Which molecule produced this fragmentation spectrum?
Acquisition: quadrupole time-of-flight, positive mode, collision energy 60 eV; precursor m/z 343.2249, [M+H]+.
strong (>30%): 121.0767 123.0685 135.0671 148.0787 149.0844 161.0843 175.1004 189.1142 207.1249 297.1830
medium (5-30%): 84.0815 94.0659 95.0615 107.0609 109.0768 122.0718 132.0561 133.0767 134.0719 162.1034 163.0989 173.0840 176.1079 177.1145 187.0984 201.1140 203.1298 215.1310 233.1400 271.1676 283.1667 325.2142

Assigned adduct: [M+H]+. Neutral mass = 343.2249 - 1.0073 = 342.2176 Da.
Neutral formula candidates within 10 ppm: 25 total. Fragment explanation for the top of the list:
C15H27FN6O2 -1.0 ppm, 77%
C18H26N6O +2.4 ppm, 95%
C16H31N4O2P -2.5 ppm, 76%
C18H26N6O explains the most fragment signal, so it is taken as the formula (+2.4 ppm, 9 rings plus double bonds).
Product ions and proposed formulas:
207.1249 C10H15N4O+, loss of C8H12N2
189.1142 C10H13N4+, loss of C8H14N2O
175.1004 C9H11N4+, loss of C9H16N2O
161.0843 C8H9N4+, loss of C10H18N2O
149.0844 C7H9N4+, loss of C11H18N2O
135.0671 C6H7N4+, loss of C12H20N2O
123.0685 C5H7N4+, loss of C13H20N2O
These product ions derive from Cc1n[nH]cc1C1CCN(c2cc(N3CCCC3CO)ncn2)CC1, molecular formula C18H26N6O.
